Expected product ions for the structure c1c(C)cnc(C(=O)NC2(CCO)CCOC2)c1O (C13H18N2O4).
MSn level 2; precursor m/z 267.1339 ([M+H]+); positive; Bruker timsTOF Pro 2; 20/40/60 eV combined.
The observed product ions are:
strong (>30%): 97.065 108.045 135.056 136.039 153.066 267.134
medium (5-30%): 69.070 77.038 79.054 80.049 115.076 249.124
Ion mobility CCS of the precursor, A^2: 158.3
